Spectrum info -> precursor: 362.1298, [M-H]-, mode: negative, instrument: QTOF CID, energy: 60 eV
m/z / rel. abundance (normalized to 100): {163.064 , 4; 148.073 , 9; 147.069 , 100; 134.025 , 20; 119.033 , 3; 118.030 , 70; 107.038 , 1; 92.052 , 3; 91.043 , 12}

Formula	C16H21N5O3S
Smiles	CCC(=O)Nc1ccc(S(=O)(=O)N2CCCC(n3cncn3)C2)cc1
